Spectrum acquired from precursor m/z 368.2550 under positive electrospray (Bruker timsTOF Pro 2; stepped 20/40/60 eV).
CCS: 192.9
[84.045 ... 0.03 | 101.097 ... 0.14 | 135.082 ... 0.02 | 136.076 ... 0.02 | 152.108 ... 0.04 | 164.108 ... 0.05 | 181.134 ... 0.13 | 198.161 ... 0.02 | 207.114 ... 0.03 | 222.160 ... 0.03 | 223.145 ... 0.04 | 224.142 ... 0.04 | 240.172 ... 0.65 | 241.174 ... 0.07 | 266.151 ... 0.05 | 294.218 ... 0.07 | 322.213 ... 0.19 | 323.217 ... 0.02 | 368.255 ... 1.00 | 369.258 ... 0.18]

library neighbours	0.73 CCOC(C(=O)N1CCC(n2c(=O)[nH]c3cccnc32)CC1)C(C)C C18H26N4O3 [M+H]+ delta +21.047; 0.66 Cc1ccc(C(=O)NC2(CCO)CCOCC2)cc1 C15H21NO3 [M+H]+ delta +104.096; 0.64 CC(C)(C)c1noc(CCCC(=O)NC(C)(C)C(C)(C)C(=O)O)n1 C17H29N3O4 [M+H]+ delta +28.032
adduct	[M+H]+
neutral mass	367.2471
formula	C19H33N3O4
smiles	CCCC(OCC)C(=O)N1CCC(C2NC(=O)CCC2NC(C)=O)CC1
